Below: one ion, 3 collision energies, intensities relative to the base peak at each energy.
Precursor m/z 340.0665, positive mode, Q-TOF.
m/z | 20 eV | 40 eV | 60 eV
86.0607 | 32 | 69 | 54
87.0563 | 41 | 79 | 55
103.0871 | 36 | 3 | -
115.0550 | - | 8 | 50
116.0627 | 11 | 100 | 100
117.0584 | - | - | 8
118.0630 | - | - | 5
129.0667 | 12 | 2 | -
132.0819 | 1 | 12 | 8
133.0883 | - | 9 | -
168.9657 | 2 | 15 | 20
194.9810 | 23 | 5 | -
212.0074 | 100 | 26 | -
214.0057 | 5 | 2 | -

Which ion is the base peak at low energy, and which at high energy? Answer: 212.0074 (C9H11BrN+) and 116.0627 (C9H8+), respectively.
{"adduct": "[M+H]+", "fragments": "212.0074 C9H11BrN+; 194.9810 C9H8Br+; 168.9657 C7H6Br+; 132.0819 C9H10N+; 129.0667 C5H9N2O2+; 116.0627 C9H8+; 115.0550 C9H7+; 103.0871 C4H11N2O+", "formula": "C14H18BrN3O2", "smiles": "CC(=O)NCCNC(=O)NC1CC1c1ccccc1Br"}
